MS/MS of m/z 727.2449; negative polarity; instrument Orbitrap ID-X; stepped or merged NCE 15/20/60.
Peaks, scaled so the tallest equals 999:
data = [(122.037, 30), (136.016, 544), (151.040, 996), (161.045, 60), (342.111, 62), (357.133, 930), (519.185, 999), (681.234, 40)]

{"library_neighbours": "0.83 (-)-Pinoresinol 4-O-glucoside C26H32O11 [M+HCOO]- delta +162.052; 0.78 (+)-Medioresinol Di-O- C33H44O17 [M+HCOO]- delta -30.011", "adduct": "[M+HCOO]-", "neutral_mass": "682.2473", "formula": "C32H42O16", "fragments": "519.185 C26H31O11-; 357.133 C20H21O6-; 151.040 C8H7O3-", "class": "Lignans, neolignans and related compounds > Lignan glycosides", "np_class": "Shikimates and Phenylpropanoids > Lignans", "groups": "alcohol; methoxy; glycoside; benzene ring", "name": "Pinoresinol diglucoside", "smiles": "COc1cc(C2OCC3C(c4ccc(OC5OC(CO)C(O)C(O)C5O)c(OC)c4)OCC23)ccc1OC1OC(CO)C(O)C(O)C1O", "reported_from": "Eucommia ulmoides, Sedum sarmentosum and others"}
